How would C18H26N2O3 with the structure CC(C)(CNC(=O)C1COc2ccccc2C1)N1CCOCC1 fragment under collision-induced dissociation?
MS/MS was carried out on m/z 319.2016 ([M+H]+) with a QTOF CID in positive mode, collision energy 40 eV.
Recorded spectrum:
```text
72.0810/44 <C4H10N+>
88.0758/19 <C4H10NO+>
105.0702/30 <C8H9+>
133.0655/100 <C9H9O+>
161.0601/4 <C10H9O2+>
232.1333/12 <C14H18NO2+>
```
